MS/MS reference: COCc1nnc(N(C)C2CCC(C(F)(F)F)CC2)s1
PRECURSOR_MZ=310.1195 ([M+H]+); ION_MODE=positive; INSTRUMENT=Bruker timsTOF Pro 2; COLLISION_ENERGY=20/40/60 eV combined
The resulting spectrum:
74.0061 3
89.0171 3 C2H5N2S+
91.0544 4 C7H7+
95.0294 2
109.0450 11 C7H6F+
111.0609 12 C7H8F+
128.0281 10 C4H6N3S+
131.0672 7 C7H9F2+
160.0546 48 C5H10N3OS+
162.0505 3
278.0941 3 C11H15F3N3S+
310.1201 100 C12H19F3N3OS+
Collision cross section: 167.5
